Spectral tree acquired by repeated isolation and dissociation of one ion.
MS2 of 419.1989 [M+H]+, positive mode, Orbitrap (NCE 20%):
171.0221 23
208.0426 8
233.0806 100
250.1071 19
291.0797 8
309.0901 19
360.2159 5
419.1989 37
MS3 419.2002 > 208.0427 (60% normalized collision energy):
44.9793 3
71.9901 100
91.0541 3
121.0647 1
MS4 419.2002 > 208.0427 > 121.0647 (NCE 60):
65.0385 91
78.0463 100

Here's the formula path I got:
C22H31N2O4S+ -(C12H21NO2)-> C10H10NO2S+ -(C2HNOS)-> C8H9O+
Question: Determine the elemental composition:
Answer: C22H30N2O4S
Question: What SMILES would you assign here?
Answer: C1(OC(=O)C2=C(C)NC(=S)NC2c2cc(OC)ccc2OC)CCC(C)C(C)C1
